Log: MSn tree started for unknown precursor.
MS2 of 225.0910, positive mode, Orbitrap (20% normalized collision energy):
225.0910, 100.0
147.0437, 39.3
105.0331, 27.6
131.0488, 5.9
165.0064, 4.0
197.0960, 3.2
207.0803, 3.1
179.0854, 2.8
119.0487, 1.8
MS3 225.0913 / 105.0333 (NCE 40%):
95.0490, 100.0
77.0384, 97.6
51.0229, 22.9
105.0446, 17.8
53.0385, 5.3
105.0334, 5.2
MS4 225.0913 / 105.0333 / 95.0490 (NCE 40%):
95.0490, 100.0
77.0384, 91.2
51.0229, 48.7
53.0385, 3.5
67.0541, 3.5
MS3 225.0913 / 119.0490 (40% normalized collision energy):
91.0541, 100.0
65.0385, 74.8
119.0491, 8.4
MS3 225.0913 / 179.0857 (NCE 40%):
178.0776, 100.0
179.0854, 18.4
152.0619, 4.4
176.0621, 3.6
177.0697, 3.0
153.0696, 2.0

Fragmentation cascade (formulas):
C15H13O2+, minus C8H8O gives C7H5O+
C15H13O2+, minus C7H6O gives C8H7O+
C15H13O2+, minus CH2O2 gives C14H11+
How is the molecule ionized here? [M+H]+. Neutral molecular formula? C15H12O2. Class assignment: Phenylpropanoids and polyketides > Linear 1,3-diarylpropanoids > Chalcones and dihydrochalcones. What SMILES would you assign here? O=C(C=Cc1ccc(O)cc1)c1ccccc1. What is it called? 4-Hydroxychalcone.
